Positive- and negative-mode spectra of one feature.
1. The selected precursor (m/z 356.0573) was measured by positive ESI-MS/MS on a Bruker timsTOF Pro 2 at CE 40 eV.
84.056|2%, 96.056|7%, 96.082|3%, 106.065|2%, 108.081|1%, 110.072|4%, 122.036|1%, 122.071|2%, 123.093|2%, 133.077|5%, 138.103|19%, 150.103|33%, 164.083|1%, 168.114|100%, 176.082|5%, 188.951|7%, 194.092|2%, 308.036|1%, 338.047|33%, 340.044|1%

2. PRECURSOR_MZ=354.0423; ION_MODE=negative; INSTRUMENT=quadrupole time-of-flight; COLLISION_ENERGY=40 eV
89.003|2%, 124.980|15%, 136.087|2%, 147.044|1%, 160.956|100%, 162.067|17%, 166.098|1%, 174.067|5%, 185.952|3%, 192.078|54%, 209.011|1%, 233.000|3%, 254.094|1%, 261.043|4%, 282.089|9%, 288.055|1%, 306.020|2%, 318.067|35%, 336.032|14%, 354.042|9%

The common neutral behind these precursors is 355.0500 from 356.0573 as [M+H]+; 355.0496 from 354.0423 as [M-H]-.
1. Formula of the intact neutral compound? C15H15Cl2N3O3
2. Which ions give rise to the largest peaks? from the [M+H]+ precursor, 338.047 C15H14Cl2N3O2+; 188.951 C7H3Cl2O2+; 168.114 C8H14N3O+; 150.103 C8H12N3+; 138.103 C7H12N3+
3. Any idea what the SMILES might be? C1(c2cc(NC(=O)c3c(O)cc(Cl)cc3Cl)n[nH]2)CCOCC1
